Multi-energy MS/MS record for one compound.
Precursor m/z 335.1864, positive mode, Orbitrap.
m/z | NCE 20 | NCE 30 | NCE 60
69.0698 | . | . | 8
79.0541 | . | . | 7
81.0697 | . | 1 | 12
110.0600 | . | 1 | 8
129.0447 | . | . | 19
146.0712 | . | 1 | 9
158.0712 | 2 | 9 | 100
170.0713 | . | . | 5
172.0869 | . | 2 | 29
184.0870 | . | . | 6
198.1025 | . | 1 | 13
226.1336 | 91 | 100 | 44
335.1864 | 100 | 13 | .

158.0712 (C9H8N3+) becomes the base peak at high energy, while 335.1864 (C20H23N4O+) holds that role at low energy.
ADDUCT: [M+H]+
FORMULA: C20H22N4O
SMILES: Cc1cccnc1OCC1CCN(c2ncnc3ccccc23)CC1
